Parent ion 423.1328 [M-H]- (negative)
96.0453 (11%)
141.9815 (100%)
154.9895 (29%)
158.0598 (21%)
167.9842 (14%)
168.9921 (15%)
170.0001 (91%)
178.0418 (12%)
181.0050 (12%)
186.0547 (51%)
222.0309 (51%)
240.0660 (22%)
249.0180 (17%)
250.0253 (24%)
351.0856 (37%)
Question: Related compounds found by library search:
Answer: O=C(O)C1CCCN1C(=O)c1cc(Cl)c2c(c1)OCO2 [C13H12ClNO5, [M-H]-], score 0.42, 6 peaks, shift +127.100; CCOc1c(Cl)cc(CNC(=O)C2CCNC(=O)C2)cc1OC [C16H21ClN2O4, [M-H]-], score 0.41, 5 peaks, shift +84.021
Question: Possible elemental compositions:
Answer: C20H25ClN2O6 (-0.1 ppm), C21H29ClN2OS2 (-2.1 ppm), C19H30Cl2O6 (-4.4 ppm), C17H25FO11 (+4.7 ppm); 107 CHNOPSFCl formulas within 5 ppm
Question: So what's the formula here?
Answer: C20H25ClN2O6
Question: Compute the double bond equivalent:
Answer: 9
Question: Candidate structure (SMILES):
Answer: CCOc1cc(C2NC(=O)N(C)C(C)=C2C(=O)OCC2CCCO2)cc(Cl)c1O
Question: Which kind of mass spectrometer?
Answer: Orbitrap ID-X
Question: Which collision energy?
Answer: 60% (normalized)
